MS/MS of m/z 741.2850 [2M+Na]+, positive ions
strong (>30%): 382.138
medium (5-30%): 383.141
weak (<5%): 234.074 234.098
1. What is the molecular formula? C18H21N3O5
2. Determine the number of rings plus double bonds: 10
3. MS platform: Bruker timsTOF Pro 2
4. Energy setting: 40 eV
5. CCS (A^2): 246.2
